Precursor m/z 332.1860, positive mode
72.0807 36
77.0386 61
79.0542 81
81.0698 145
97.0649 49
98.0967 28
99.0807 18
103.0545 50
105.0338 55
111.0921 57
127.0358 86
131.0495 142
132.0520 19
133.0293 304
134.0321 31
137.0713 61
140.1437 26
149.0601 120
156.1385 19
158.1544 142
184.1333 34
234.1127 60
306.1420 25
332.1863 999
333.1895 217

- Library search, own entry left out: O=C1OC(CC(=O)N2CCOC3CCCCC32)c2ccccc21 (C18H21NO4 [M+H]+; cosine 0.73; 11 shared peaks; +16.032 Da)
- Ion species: [M+H]+
- Possible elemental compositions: C19H25NO4 (+1.1 ppm), C14H28F3NO2S (-1.7 ppm), C10H24F3N7S (+6.4 ppm), C16H29NO4S (-9.1 ppm), C14H23F2N5O2 (-9.8 ppm); 28 CHNOPSFCl formulas within 10 ppm
- Based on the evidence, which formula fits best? C19H25NO4
- Can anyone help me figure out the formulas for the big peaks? 158.1544 C9H20NO+, 133.0293 C8H5O2+, 81.0698 C6H9+
- Seeing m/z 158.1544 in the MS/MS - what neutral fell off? C10H6O3
- What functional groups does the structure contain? lactone, amide, benzene ring
- Common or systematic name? N-[(oxan-2-yl)methyl]-2-(3-oxo-1,3-dihydro-2-benzofuran-1-yl)-N-propylacetamide
- Any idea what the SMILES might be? CCCN(CC1CCCCO1)C(=O)CC1OC(=O)c2ccccc21
- Instrument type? Bruker timsTOF Pro 2
- Which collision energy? stepped 20/40/60 eV
- Collision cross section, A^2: 174.5
